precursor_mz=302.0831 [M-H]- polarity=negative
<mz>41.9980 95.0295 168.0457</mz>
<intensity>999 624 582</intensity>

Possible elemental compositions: C16H14FNO4 (-1.0 ppm), C8H18FN3O6S (+1.1 ppm), C8H16ClF2N5O3 (-2.0 ppm), C11H17F4NO2S (-4.1 ppm), C7H13F4N7S (+4.8 ppm); 28 CHNOPSFCl formulas within 5 ppm
Neutral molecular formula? C16H14FNO4
Q: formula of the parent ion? C16H13FNO4-
Exercise: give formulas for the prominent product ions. 41.9980 CNO-
From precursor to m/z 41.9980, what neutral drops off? C15H13FO3
Key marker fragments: 41.9980 = cyanate
Can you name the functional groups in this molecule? carboxylic acid, amide, methoxy, benzene ring, aryl fluoride
What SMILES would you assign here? COc1ccc(F)cc1C(=O)NCc1ccc(C(=O)O)cc1
Instrument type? Orbitrap ID-X
CE: NCE 45
